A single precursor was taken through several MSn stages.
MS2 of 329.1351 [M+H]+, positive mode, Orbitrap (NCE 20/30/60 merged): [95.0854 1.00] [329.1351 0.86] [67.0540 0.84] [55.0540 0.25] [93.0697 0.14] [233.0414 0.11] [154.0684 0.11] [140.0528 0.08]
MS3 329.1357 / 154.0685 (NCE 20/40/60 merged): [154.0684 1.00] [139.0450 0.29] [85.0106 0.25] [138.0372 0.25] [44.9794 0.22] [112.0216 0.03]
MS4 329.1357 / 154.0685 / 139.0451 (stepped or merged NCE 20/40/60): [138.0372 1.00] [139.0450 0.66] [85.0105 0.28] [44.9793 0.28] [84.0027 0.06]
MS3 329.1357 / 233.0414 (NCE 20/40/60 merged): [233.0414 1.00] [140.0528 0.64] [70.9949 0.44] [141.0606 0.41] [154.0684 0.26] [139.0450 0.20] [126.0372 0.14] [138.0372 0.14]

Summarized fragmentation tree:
C15H25N2O2S2+, minus C7H13NO2S gives C8H12NS+, minus CH3 gives C7H9NS+
C15H25N2O2S2+, minus C7H12 gives C8H13N2O2S2+
Formula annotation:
C15H24N2O2S2
Write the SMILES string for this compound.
CC(C)c1nc(CCNS(=O)(=O)CC2CC3(CC3)C2)cs1
